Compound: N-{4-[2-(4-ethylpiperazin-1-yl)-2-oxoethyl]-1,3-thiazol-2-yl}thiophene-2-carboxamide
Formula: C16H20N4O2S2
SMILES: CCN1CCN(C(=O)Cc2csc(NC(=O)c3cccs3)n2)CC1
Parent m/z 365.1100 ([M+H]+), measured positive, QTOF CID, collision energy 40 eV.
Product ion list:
72.081   61 "C4H10N+", 87.092   23 "C4H11N2+", 110.990   999 "C5H3OS+", 112.986   45, 113.108   52 "C6H13N2+", 115.123   540 "C6H15N2+", 195.989   31, 223.000   128 "C9H7N2OS2+", 232.983   59 "C10H5N2OS2+", 250.995   232 "C10H7N2O2S2+", 252.991   25, 294.037   25 "C12H12N3O2S2+", 322.068   33 "C14H16N3O2S2+"
Collision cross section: 180.2
